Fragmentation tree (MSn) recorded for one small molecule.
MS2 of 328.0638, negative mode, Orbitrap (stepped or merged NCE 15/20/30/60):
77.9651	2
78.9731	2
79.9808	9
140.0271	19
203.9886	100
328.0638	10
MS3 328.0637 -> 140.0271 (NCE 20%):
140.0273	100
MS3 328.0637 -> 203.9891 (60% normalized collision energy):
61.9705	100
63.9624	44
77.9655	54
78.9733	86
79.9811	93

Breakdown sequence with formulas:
C12H15ClN5O2S- -(C5H8N4)-> C7H7ClNO2S-
ADDUCT	[M-H]-
FORMULA	C12H16ClN5O2S
SMILES	Cc1cc(S(=O)(=O)NCc2nc(N(C)C)n[nH]2)ccc1Cl
